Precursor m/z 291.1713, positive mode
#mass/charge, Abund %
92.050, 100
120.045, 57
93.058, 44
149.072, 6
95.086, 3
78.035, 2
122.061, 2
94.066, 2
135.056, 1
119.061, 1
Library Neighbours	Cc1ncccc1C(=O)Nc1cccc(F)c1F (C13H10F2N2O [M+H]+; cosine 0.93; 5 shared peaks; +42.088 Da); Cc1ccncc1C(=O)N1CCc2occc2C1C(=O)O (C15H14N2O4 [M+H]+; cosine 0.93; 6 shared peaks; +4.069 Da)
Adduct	[M+H]+
Neutral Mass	290.1630
Candidate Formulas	C14H27O4P (-2.3 ppm), C16H22N2O3 (+3.4 ppm), C14H24F2N2S (+4.1 ppm), C10H23N6O2P (+6.9 ppm); 16 CHNOPSFCl formulas within 10 ppm
Formula	C16H22N2O3
Smiles	COC(=O)C1(CNC(=O)c2cccnc2C)CCCCC1
Instrument	Bruker timsTOF Pro 2
Collision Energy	60 eV
